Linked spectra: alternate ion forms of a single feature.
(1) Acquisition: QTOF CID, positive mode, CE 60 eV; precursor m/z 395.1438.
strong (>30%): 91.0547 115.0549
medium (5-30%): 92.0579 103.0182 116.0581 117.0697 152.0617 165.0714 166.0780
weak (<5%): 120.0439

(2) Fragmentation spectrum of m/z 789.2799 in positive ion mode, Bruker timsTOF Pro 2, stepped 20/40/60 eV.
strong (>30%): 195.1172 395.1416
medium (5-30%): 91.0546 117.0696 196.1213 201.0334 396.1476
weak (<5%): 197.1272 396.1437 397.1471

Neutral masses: 394.1365 from 395.1438 as [M+H]+, 394.1363 from 789.2799 as [2M+H]+.
Question: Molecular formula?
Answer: C22H22N2O3S
Question: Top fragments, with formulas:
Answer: from the [2M+H]+ precursor, 195.1172 C15H15+; 117.0696 C9H9+
Question: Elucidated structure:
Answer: c1cc(C(N)=O)ccc1S(=O)(=O)NCC(C)(c1ccccc1)c1ccccc1
Question: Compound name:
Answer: 4-[(2,2-diphenylpropyl)sulfamoyl]benzamide
